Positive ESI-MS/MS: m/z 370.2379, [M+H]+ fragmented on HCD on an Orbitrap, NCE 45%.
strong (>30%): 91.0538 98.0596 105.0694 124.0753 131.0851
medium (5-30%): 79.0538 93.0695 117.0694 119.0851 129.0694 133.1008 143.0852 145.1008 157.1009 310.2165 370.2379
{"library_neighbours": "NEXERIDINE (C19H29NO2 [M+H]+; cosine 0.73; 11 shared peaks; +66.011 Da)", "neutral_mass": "369.2304", "candidate_formulas": "C15H33ClFN5O2 (-0.2 ppm), C23H31NO3 (+0.6 ppm), C17H37Cl2N3O (-2.0 ppm), C18H32ClN5O (+2.9 ppm); 16 CHNOPSFCl formulas within 5 ppm", "formula": "C23H31NO3", "name": "Norgestimate", "smiles": "C#CC1(OC(C)=O)CCC2C3CCC4=CC(=NO)CCC4C3CCC21CC"}
